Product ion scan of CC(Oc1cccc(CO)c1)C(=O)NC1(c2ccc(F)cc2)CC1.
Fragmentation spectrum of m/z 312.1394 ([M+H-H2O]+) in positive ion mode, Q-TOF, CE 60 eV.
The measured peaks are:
* 77.039[100] C6H5+
* 107.050[76] C7H7O+
* 162.071[57] C10H9FN+
* 79.055[50] C6H7+
* 148.056[46] C9H7FN+
* 207.060[45]
* 103.055[36] C8H7+
* 183.061[31]
CCS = 166.1
